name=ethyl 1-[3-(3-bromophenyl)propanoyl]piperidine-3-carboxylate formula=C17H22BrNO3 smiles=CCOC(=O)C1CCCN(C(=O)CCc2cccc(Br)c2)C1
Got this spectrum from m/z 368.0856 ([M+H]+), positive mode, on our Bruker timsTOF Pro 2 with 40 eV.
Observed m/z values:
FAINT [0-5%]: 130.088; 168.966; 170.963; 294.049
MODERATE [5-30%]: 101.060; 104.062; 129.091; 182.981
INTENSE [30-100%]: 84.081; 112.076; 158.118
Ion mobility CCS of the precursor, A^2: 169.5
